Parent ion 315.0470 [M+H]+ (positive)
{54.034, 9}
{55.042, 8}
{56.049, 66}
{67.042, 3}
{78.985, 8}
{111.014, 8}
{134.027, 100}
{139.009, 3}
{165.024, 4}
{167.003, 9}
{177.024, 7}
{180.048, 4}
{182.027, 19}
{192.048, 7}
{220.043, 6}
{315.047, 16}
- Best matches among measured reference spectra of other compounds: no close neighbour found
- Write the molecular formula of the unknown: C12H14N2O4S2
- Give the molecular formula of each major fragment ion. 182.027 C8H8NO2S+; 177.024 C9H7NOS+; 167.003 C7H5NO2S+; 134.027 C4H8NO2S+; 78.985 CH3O2S+; 56.049 C3H6N+; 55.042 C3H5N+; 54.034 C3H4N+
- Total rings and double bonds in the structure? 7
- Proposed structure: COc1cccc2sc(OC3CN(S(C)(=O)=O)C3)nc12
- Instrument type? Orbitrap ID-X, MSn scans merged into one pseudo-MS2
- Energy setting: merged NCE 15/20/40/60
